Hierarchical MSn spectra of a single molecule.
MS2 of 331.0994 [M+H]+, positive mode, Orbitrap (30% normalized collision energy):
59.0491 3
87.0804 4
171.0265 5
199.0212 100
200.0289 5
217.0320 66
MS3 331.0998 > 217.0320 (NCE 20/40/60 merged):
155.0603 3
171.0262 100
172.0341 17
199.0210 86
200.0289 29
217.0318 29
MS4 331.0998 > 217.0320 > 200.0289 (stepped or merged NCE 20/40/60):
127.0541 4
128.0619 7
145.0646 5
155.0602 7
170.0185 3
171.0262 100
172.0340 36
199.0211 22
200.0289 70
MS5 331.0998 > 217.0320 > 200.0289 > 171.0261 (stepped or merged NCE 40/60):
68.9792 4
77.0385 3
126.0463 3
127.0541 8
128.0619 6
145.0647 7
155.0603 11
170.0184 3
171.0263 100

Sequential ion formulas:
C18H19O4S+ -(C6H10O2)-> C12H9O2S+ -(HO)-> C12H8OS+ -(CHO)-> C11H7S+
{"formula": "C18H18O4S", "smiles": "CCOC(=O)C(C)(C)Oc1cccc2c3ccccc3[s+]([O-])c12"}
